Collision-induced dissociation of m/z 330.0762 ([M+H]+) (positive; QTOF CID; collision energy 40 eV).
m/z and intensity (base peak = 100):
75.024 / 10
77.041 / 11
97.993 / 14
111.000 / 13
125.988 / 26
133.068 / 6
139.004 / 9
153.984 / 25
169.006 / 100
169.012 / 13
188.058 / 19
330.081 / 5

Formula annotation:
C15H12ClN5O2
Which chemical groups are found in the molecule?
amide, methoxy, benzene ring, aryl chloride
Translate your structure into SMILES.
COc1ccc(Cl)cc1C(=O)Nc1ccc(-n2cnnn2)cc1
What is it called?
5-chloro-2-methoxy-N-[4-(1H-1,2,3,4-tetrazol-1-yl)phenyl]benzamide
